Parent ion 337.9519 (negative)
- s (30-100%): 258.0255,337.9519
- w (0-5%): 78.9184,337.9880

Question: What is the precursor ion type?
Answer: [M-H]-
Question: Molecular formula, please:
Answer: C10H14BrNO3S2
Question: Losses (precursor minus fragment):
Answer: BrH (hydrogen bromide) to 258.0255
Question: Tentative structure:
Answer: O=S(=O)(NCC1CCOCC1)c1ccc(Br)s1
Question: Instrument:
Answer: Orbitrap ID-X
Question: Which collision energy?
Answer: 20% (normalized)
